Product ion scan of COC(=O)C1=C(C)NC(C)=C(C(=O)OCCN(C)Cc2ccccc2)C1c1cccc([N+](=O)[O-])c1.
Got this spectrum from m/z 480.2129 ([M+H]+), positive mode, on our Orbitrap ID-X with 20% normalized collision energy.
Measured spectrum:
strong (>30%): 148.112 166.123 315.098
medium (5-30%): 480.213
weak (<5%): 91.055 359.124
